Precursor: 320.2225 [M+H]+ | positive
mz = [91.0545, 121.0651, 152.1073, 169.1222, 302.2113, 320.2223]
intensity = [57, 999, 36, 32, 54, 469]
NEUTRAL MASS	319.2147
FORMULA	C19H29NO3
FRAGMENTS	302.2113 C19H28NO2+; 169.1222 C10H17O2+; 152.1073 C9H14NO+; 121.0651 C8H9O+; 91.0545 C7H7+
SMILES	COc1ccccc1CN(C)C(=O)CC1CCOC(C(C)C)C1
NAME	N-[(2-methoxyphenyl)methyl]-N-methyl-2-[2-(propan-2-yl)oxan-4-yl]acetamide
INSTRUMENT	Bruker timsTOF Pro 2
COLLISION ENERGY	20 eV
CCS	177.8
